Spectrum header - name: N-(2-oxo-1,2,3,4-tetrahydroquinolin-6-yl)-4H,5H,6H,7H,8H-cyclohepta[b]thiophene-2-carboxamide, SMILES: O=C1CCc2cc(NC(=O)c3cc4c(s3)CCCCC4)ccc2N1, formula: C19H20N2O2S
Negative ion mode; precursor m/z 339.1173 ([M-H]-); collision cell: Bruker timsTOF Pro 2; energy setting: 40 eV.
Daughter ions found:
         m/e     Relative   assignment
     151.059           89      C9H11S-
     159.056            4     C9H7N2O-
     169.042            5    C10H5N2O-
     185.036            6
     187.052          100   C10H7N2O2-
Collision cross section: 193.4
